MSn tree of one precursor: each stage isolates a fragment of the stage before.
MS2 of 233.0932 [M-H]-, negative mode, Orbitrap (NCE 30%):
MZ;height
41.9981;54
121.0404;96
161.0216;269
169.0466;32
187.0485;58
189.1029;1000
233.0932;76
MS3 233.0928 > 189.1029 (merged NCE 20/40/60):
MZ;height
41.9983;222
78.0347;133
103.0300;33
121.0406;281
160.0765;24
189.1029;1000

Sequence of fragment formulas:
C12H13N2O3- -(CO2)-> C11H13N2O-
1. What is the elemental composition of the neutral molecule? C12H14N2O3
2. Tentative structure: O=C(O)C1CCCN(C(=O)c2ccccn2)C1
